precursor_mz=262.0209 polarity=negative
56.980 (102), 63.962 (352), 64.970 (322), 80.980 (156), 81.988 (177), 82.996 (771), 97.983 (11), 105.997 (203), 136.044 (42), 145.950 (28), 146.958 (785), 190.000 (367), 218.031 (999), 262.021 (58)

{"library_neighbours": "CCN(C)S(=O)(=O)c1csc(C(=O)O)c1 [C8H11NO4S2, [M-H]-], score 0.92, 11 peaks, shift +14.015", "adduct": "[M-H]-", "neutral_mass": "263.0286", "formula": "C9H13NO4S2", "fragments": "218.031 C8H12NO2S2-, 190.000 C6H8NO2S2-, 146.958 C4H3O2S2-, 105.997 C2H4NO2S-, 82.996 C4H3S-, 81.988 C4H2S-, 64.970 HO2S-, 63.962 O2S-", "smiles": "CCN(CC)S(=O)(=O)c1csc(C(=O)O)c1", "instrument": "Orbitrap ID-X, MSn scans merged into one pseudo-MS2", "collision_energy": "NCE 15/20/40/60 merged"}
